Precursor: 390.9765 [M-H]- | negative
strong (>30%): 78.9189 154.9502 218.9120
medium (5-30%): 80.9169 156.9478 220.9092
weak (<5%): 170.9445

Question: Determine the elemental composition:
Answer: C16H13BrN2O3S
Question: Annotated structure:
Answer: Cc1noc(-c2ccccc2)c1NS(=O)(=O)c1cccc(Br)c1
Question: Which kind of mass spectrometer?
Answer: Bruker timsTOF Pro 2
Question: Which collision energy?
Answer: 40 eV
Question: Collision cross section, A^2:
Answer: 171.2
